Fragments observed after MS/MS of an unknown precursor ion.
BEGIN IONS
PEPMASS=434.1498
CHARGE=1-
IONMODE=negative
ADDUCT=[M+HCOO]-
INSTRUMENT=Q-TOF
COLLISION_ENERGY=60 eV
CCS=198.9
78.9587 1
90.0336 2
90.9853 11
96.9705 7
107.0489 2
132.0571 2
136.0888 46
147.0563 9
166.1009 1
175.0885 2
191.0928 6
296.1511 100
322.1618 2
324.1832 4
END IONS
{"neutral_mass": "389.1522", "precursor_ion": "C19H24N5O5S-", "fragments": "296.1511 C16H18N5O-; 136.0888 C7H10N3-; 90.9853 C2H3O2S-", "formula": "C18H23N5O3S", "rdbe": "10", "groups": "amide; aniline nitrogen; sulfonamide; benzene ring", "smiles": "O=C(NCc1nnc2n1CCCCC2)c1cccc(N2CCCS2(=O)=O)c1"}
